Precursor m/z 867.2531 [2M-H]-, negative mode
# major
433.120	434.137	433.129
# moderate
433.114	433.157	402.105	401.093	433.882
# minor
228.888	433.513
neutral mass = 434.1312
formula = C21H23FN2O5S
instrument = Bruker timsTOF Pro 2
collision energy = 40 eV
ccs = 276.7
